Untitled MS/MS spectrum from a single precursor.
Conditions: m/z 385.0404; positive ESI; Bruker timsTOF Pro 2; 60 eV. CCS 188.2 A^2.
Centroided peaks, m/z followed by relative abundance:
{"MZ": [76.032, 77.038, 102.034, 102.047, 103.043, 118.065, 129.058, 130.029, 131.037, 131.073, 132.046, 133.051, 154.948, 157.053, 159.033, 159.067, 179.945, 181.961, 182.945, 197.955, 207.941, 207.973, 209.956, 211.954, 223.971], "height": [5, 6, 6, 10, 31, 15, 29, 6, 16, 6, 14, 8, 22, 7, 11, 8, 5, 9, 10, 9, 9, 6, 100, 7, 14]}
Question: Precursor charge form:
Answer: [M+H]+
Question: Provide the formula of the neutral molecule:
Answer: C15H17BrN2O5
Question: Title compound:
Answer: methyl 2-{2-[(1-acetylazetidin-3-yl)oxy]acetamido}-4-bromobenzoate
Question: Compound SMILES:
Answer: COC(=O)c1ccc(Br)cc1NC(=O)COC1CN(C(C)=O)C1
